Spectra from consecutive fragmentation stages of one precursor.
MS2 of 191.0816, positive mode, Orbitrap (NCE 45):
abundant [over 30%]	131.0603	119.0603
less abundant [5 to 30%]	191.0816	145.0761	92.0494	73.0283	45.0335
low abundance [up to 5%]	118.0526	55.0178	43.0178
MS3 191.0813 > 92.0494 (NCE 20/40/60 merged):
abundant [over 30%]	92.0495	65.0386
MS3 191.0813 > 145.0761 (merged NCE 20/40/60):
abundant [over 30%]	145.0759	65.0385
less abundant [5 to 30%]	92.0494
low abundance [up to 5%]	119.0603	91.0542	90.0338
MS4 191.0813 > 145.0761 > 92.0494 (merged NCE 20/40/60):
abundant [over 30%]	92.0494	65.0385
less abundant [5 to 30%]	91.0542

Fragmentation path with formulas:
C10H11N2O2+ -(CH2O2)-> C9H9N2+ -(C3H3N)-> C6H6N+
Adduct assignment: [M+H]+
Best-fit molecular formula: C10H10N2O2
Suggested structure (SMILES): c1ccc2ncn(CCC(=O)O)c2c1
